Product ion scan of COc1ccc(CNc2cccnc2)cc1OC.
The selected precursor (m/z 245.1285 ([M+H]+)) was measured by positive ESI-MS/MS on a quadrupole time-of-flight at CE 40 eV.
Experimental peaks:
151.0758 999 C9H11O2+
107.0496 349 C7H7O+
108.0572 121 C7H8O+
135.0446 114 C8H7O2+
91.0549 74 C7H7+
136.0525 58 C8H8O2+
106.0419 47 C7H6O+
90.0470 45 C7H6+
CCS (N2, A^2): 161.3
